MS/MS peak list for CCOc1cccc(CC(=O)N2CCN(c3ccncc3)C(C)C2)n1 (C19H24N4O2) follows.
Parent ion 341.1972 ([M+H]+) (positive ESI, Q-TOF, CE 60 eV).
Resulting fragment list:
mz,intensity
79.041,8
80.050,76
93.054,8
93.059,43
94.067,28
95.060,20
105.035,8
107.061,29
108.045,27
117.047,11
119.069,15
121.077,100
135.068,12
135.092,15
136.040,52
136.078,13
148.074,10
203.082,9
217.101,13
219.112,13
CCS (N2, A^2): 178.1
